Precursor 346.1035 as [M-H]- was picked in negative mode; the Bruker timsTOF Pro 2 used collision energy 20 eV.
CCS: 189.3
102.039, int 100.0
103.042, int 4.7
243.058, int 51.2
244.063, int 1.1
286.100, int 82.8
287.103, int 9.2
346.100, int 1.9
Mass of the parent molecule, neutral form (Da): 347.1104. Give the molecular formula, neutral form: C17H18FN3O2S. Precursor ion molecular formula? C17H17FN3O2S-. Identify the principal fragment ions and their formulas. 286.100 C15H13FN3O2-; 243.058 C13H8FN2O2-; 102.039 C4H8NS-. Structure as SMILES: O=C(NCc1ccc(Oc2ccc(F)cc2)nc1)N1CCSCC1.
